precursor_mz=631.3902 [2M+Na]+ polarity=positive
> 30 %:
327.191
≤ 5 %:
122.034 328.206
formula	C15H24N6O
smiles	CCn1nccc1CNC1CCCCC1n1cc(CO)nn1
instrument	Bruker timsTOF Pro 2
collision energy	20/40/60 eV combined
ccs	247.8
